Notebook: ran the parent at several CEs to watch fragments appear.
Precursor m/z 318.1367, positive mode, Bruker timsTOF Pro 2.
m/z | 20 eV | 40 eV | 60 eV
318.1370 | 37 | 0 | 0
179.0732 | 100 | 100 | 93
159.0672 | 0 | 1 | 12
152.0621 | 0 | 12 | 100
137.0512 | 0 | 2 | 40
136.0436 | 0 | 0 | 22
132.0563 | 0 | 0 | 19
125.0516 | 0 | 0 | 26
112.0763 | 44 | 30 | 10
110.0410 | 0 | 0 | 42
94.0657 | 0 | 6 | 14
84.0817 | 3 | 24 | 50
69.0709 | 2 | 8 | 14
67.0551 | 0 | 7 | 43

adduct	[M+H]+
formula	C15H16FN5O2
smiles	O=C1CCCCC(C(=O)Nc2ccc(-c3nc[nH]n3)cc2F)N1
